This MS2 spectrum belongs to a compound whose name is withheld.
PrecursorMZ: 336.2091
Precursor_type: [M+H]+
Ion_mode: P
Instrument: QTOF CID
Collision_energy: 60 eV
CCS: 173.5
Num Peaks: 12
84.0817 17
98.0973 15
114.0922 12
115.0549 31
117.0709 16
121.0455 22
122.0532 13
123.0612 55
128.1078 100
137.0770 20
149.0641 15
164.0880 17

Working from [M+H]+: M = 336.2091 - 1.0073 = 335.2018 Da.
The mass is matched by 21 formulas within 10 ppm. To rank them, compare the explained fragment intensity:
C18H26FN3O2 +2.7 ppm, 100%
C11H23F2N9O +7.3 ppm, 74%
C23H26FN -9.3 ppm, 66%
C21H25N3O +6.1 ppm, 57%
On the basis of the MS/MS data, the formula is C18H26FN3O2 (+2.7 ppm; 7 rings and double bonds).
Candidate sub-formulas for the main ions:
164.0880 C10H11FN+, loss of C8H16N2O2
149.0641 C9H8FN+, loss of C9H19N2O2
128.1078 C7H14NO+, loss of C11H13FN2O
123.0612 C8H8F+, loss of C10H19N3O2
122.0532 C8H7F+, loss of C10H20N3O2
121.0455 C8H6F+, loss of C10H21N3O2
114.0922 C6H12NO+, loss of C12H15FN2O
98.0973 C6H12N+, loss of C12H15FN2O2
84.0817 C5H10N+, loss of C13H17FN2O2
Record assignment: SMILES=Fc1ccc(C2C(=O)NCCN2CCN2CCOC(C)C2)c(C)c1; formula=C18H26FN3O2
